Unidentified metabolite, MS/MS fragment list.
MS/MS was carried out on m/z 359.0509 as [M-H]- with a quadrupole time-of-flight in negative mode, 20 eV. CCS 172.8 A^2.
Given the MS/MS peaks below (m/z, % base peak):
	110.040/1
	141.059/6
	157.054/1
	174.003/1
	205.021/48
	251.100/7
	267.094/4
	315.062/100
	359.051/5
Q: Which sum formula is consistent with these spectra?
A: C17H13FN2O4S
Q: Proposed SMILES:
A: Cc1cnc2c(S(=O)(=O)Nc3ccc(F)c(C(=O)O)c3)cccc2c1
